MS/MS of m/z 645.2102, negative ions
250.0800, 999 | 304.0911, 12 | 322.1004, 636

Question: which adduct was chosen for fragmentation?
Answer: [2M-H]-
Question: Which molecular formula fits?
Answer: C15H15F2N3O3
Question: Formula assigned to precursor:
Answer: C30H29F4N6O6-
Question: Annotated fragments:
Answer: 322.1004 C15H14F2N3O3-, 250.0800 C12H10F2N3O-
Question: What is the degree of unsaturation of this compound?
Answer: 9
Question: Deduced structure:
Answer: n1cc(C(=O)N(CCC(=O)O)Cc2ccc(F)c(F)c2)cn1C
Question: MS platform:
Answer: Bruker timsTOF Pro 2
Question: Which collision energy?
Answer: 40 eV
Question: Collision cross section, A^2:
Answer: 244.9
